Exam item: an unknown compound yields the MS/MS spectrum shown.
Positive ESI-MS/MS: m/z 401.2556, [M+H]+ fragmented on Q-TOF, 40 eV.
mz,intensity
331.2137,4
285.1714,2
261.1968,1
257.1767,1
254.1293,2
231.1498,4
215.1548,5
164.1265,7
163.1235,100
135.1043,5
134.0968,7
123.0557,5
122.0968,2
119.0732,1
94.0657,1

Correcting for [M+H]+, the parent compound comes out at 401.2556 - 1.0073 = 400.2483 Da.
52 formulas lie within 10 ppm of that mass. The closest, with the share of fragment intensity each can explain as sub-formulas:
C15H32N10OS +0.5 ppm, 96%
C22H32N4O3 +2.2 ppm, 100%
C15H29FN10O2 +6.1 ppm, 98%
C22H32N4O3 explains the most fragment signal, so it is taken as the formula (+2.2 ppm, 9 rings plus double bonds).
Here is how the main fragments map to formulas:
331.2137 C18H27N4O2+, loss of C4H6O
231.1498 C14H19N2O+, loss of C8H14N2O2
215.1548 C14H19N2+, loss of C8H14N2O3
163.1235 C10H15N2+, loss of C12H18N2O3
135.1043 C9H13N+, loss of C13H20N3O3
134.0968 C9H12N+, loss of C13H21N3O3
123.0557 C6H7N2O+, loss of C16H26N2O2
Interpreted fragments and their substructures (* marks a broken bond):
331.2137 *c1noc(C2(OCC)CCN(Cc3cccc(C(C)C)n3)CC2)n1
231.1498 *OC1(*)CCN(Cc2cccc(C(C)C)n2)CC1
215.1548 *C1(*)CCN(Cc2cccc(C(C)C)n2)CC1
135.1043 *Cc1cccc(C(C)C)n1
Annotation: CCOC1(c2nc(C3CCCO3)no2)CCN(Cc2cccc(C(C)C)n2)CC1, C22H32N4O3
Configuration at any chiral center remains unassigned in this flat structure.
